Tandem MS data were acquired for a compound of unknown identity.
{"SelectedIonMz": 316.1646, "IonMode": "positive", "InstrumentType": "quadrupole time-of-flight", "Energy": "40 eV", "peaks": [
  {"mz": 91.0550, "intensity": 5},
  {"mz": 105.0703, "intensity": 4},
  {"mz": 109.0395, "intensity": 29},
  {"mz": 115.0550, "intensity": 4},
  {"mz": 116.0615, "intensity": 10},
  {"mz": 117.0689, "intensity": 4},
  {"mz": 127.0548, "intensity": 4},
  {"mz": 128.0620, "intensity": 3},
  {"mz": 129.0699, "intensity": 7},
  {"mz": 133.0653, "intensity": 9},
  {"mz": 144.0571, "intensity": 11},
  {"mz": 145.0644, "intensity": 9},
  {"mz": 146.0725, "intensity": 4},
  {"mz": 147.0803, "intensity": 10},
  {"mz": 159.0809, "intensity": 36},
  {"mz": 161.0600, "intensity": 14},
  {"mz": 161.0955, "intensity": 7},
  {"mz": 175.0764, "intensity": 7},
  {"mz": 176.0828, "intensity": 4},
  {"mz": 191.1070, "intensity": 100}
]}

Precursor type [M+H]+; M(neutral) = 316.1646 - 1.0073 = 315.1573 Da.
Entry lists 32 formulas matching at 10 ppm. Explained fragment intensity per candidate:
C11H22N7O2P +0.2 ppm, 99%
C10H18FN9O2 +1.8 ppm, 99%
C17H21N3O3 -3.1 ppm, 100%
Most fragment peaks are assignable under C17H21N3O3, so it is kept (-3.1 ppm, RDBE 9).
Here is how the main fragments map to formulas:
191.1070 C12H15O2+, loss of C5H7N3O
161.0600 C10H9O2+, loss of C7H13N3O
159.0809 C11H11O+, loss of C6H11N3O2
147.0803 C10H11O+, loss of C7H11N3O2
145.0644 C10H9O+, loss of C7H13N3O2
116.0615 C9H8+, loss of C8H14N3O3
109.0395 C5H5N2O+, loss of C12H17NO2
Answer: C17H21N3O3, C=CCc1cc(CNC(=O)c2cnn(C)c2)cc(OC)c1OC
